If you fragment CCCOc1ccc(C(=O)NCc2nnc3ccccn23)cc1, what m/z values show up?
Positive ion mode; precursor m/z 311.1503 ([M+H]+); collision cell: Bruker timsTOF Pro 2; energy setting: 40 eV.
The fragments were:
78.0337, 4 / 93.0335, 7 C6H5O+ / 93.0447, 4 /
94.0527, 2 / 95.0604, 2 / 120.0561, 38 C6H6N3+ /
121.0288, 100 C7H5O2+ / 132.0563, 12 C7H6N3+ / 147.0670, 3 C7H7N4+ /
163.0762, 31 C10H11O2+ / 311.1511, 3 C17H19N4O2+
CCS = 183.2
